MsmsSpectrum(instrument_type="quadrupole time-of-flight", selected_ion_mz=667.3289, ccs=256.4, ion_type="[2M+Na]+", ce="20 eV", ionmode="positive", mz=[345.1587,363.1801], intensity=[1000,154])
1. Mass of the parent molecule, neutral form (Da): 322.1693
2. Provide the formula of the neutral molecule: C17H23FN2O3
